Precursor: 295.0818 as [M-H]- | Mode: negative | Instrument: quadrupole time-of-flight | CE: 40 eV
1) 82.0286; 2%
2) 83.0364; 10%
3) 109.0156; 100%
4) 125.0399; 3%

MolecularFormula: C13H11F3N4O. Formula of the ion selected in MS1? C13H10F3N4O-. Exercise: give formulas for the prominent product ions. 109.0156 C3HN4O-, 83.0364 C2H3N4-. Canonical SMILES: n1nc[nH]c1NC(=O)C1(c2cccc(C(F)(F)F)c2)CC1.
